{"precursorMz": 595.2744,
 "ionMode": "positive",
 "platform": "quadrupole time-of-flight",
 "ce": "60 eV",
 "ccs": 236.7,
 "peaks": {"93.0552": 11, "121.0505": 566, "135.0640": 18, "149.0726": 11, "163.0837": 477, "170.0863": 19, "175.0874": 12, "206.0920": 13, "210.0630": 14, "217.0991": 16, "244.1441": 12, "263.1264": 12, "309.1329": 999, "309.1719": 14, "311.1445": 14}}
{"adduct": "[2M+Na]+", "neutral_mass": "286.1430", "formula": "C15H18N4O2", "groups": "amide; benzene ring; pyrrolidine", "smiles": "CN(CC(=O)N1CCCC1)c1noc(-c2ccccc2)n1", "name": "2-[methyl(5-phenyl-1,2,4-oxadiazol-3-yl)amino]-1-(pyrrolidin-1-yl)ethan-1-one"}
